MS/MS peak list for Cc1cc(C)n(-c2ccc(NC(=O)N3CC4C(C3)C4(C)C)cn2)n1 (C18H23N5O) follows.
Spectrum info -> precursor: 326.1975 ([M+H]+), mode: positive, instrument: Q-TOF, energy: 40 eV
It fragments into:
m_z=215.094 intensity=1000, m_z=172.064 intensity=88, m_z=174.067 intensity=52, m_z=171.057 intensity=21
CCS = 188.0
